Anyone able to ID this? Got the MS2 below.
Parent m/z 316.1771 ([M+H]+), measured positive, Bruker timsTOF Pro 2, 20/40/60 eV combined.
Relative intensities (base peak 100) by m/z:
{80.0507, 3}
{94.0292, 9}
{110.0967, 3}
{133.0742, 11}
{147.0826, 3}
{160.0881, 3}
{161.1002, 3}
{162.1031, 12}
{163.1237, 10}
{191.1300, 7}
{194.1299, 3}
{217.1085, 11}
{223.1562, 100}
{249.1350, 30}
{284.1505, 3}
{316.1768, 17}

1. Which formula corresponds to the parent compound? C16H21N5O2
2. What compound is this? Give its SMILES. COCc1n[nH]c(C2CN(C(=O)c3ccc[nH]3)CC2C2CC2)n1
